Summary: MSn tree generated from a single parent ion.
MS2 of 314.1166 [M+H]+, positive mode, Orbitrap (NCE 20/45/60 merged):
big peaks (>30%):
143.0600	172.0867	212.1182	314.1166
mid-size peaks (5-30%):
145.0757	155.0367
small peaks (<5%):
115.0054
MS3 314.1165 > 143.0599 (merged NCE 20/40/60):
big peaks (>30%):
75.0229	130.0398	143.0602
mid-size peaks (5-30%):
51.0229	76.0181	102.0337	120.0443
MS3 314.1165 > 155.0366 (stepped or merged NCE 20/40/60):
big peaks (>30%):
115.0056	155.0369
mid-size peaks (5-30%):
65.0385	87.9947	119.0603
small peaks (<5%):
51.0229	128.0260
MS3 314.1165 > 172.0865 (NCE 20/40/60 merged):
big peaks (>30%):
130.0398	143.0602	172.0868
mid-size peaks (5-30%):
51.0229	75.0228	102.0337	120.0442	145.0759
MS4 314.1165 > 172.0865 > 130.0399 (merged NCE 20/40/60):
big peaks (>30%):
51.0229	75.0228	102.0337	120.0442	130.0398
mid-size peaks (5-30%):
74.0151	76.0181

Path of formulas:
C16H17ClN5+ -(C7H10ClN3)-> C9H7N2+
C16H17ClN5+ -(C9H9N3)-> C7H8ClN2+
C16H17ClN5+ -(C6H7ClN2)-> C10H10N3+ -(C3H6)-> C7H4N3+
What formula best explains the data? C16H16ClN5
Deduced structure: Cc1nc2ccccc2nc1N1CC(Cn2cc(Cl)cn2)C1
